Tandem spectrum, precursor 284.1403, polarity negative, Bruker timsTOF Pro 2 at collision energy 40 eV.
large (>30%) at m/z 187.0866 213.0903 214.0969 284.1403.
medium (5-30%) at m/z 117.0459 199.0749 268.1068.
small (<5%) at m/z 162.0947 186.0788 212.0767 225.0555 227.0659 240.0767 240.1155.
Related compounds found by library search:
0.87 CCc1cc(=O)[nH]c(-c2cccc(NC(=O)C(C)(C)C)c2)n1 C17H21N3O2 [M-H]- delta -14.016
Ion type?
[M-H]-
Formula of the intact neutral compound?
C16H19N3O2
Structure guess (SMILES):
CCc1cc(=O)[nH]c(-c2cccc(NC(=O)C(C)C)c2)n1
